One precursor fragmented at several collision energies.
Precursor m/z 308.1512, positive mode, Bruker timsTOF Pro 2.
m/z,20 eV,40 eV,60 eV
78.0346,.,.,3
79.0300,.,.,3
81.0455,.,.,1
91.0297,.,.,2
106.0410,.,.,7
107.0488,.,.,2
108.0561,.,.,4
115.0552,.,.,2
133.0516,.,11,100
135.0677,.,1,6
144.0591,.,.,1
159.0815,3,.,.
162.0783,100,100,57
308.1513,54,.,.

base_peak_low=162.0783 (C7H8N5+); base_peak_high=133.0516 (C6H5N4+)
adduct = [M+H]+
fragments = 162.0783 C7H8N5+, 133.0516 C6H5N4+
formula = C17H17N5O
smiles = Cn1ncc2c(N3CC=C(c4ccc(O)cc4)CC3)ncnc21
